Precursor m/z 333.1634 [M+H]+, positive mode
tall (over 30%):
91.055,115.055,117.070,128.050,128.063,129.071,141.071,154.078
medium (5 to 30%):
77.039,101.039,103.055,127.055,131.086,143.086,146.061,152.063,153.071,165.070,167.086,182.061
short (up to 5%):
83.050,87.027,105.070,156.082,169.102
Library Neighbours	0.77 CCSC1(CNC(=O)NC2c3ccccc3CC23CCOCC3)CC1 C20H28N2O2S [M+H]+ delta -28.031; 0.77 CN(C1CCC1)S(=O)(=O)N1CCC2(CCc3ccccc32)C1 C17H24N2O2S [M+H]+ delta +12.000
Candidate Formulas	C18H24N2O2S (+0.8 ppm), C23H21FO (-4.6 ppm), C14H25F4O2P (+9.9 ppm); 51 CHNOPSFCl formulas within 10 ppm
Formula	C18H24N2O2S
Precursor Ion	C18H25N2O2S+
Fragments	141.071 C11H9+, 129.071 C10H9+, 128.063 C10H8+, 128.050 C9H6N+, 91.055 C7H7+
Smiles	O=C(NC1CCSC1)N1CC(c2ccccc2)C2COCCC21
Instrument	Bruker timsTOF Pro 2
Collision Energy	60 eV
Ccs	183.7
